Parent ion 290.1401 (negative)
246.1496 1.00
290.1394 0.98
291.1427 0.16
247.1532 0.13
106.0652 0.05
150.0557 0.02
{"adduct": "[M-H]-", "formula": "C16H21NO4", "fragments": "246.1496 C15H20NO2-; 106.0652 C7H8N-", "neutral_losses": "CO2 (carbon dioxide) to 246.1496", "smiles": "Cc1cc(NC(=O)C2C(C)OC(C)C2C)ccc1C(=O)O", "instrument": "Bruker timsTOF Pro 2", "collision_energy": "20 eV", "ccs": "184.4"}
